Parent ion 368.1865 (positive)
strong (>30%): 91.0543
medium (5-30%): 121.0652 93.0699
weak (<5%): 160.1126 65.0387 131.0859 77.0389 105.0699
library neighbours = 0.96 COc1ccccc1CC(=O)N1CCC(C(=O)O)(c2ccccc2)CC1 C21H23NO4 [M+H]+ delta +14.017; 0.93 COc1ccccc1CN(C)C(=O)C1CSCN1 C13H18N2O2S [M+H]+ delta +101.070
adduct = [M+H]+
formula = C22H25NO4
fragments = 121.0652 C8H9O+, 93.0699 C7H9+, 91.0543 C7H7+
name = methyl 1-[2-(2-methoxyphenyl)acetyl]-4-phenylpiperidine-4-carboxylate
smiles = COC(=O)C1(c2ccccc2)CCN(C(=O)Cc2ccccc2OC)CC1
instrument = Bruker timsTOF Pro 2
collision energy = 60 eV
ccs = 189.8
